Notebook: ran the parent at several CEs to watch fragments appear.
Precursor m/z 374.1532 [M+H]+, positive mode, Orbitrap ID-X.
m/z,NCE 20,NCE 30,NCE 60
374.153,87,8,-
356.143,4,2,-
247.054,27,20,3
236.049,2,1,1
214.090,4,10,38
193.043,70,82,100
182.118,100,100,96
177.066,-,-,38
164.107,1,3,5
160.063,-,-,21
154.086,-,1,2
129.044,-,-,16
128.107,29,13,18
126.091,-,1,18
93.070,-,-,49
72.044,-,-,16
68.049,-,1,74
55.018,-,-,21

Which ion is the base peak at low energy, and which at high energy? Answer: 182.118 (C10H16NO2+) and 193.043 (C9H9N2OS+), respectively.
Exercise: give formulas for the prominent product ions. 247.054 C12H11N2O2S+; 214.090 C10H16NO2S+; 193.043 C9H9N2OS+; 182.118 C10H16NO2+; 160.063 C9H8N2O+; 129.044 C8H5N2+; 128.107 C7H14NO+; 126.091 C7H12NO+. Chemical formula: C19H23N3O3S. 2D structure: O=C(CCSCc1nc(=O)c2ccccc2[nH]1)N1C2CCC1CC(O)C2. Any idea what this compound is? 2-{[(3-{3-hydroxy-8-azabicyclo[3.2.1]octan-8-yl}-3-oxopropyl)sulfanyl]methyl}-3,4-dihydroquinazolin-4-one.
